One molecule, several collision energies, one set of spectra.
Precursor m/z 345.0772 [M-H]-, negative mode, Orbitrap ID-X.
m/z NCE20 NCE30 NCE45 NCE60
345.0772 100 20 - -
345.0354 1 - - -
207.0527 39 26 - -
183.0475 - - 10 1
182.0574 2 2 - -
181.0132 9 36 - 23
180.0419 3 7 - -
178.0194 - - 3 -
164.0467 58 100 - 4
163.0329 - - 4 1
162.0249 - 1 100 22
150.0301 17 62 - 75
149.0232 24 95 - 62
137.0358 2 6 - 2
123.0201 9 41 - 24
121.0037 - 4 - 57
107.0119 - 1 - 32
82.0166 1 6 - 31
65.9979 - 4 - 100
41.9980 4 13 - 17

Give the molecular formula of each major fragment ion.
207.0527 C8H7N4O3-; 164.0467 C7H6N3O2-; 150.0301 C6H4N3O2-; 121.0037 C5HN2O2-; 41.9980 CNO-
Provide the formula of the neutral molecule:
C16H15ClN4O3
What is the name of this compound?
N-[2-(2-CHLOROPHENYL)ETHYL]-2-{3-METHYL-4-OXO-4H,5H-[1,2]OXAZOLO[5,4-D]PYRIMIDIN-5-YL}ACETAMIDE
Structure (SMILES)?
Cc1noc2ncn(CC(=O)NCCc3ccccc3Cl)c(=O)c12
